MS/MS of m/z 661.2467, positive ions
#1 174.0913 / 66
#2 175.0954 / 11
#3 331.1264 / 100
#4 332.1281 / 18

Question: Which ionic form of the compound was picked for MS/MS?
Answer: [2M+H]+
Question: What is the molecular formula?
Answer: C15H17F3N2O3
Question: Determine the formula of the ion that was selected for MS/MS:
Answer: C30H35F6N4O6+
Question: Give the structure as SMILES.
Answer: CC(NC(=O)COCC(F)(F)F)c1ccc2c(c1)CCC(=O)N2
Question: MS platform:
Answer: Bruker timsTOF Pro 2
Question: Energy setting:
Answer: stepped 20/40/60 eV
Question: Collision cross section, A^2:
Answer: 241.3
